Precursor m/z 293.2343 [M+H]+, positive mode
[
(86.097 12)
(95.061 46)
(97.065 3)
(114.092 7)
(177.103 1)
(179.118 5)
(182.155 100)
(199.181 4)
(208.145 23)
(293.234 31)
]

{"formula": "C16H28N4O", "fragments": "208.145 C11H18N3O+; 182.155 C11H20NO+; 95.061 C5H7N2+", "smiles": "Cc1n[nH]cc1CNCC1(N2CCCCC2)CCOCC1", "instrument": "Bruker timsTOF Pro 2", "collision_energy": "20 eV", "ccs": "169.2"}
